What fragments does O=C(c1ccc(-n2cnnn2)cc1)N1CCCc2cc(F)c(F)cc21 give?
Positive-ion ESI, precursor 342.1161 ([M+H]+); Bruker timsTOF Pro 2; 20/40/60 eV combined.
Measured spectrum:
productMz <- c(90.0345, 104.0261, 117.0453, 145.0407, 146.0591, 168.0260, 168.0626, 342.1172)
i <- c(19, 10, 46, 100, 10, 21, 8, 33)
